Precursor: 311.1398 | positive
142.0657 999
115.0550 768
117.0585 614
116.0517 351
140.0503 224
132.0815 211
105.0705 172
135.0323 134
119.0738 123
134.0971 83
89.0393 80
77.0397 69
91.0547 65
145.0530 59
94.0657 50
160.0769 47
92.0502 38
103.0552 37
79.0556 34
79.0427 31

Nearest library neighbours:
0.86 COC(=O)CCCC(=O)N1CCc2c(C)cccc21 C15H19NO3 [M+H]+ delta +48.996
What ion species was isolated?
[M+H]+
Composition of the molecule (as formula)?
C18H18N2O3
Detected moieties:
amide, methoxy, benzene ring
Resolved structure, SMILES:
COc1ccccc1NC(=O)C(=O)N1CCc2c(C)cccc21
Instrument:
Bruker timsTOF Pro 2
CE:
60 eV
CCS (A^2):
171.8
